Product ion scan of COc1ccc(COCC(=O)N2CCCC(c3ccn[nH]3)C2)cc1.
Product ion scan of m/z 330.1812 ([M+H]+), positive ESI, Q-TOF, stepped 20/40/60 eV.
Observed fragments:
+++, >30%: 121.065 [C8H9O+]
++, 5-30%: 77.039 [C6H5+], 91.055 [C7H7+]
+, <5%: 78.047 [C6H6+]
CCS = 180.6
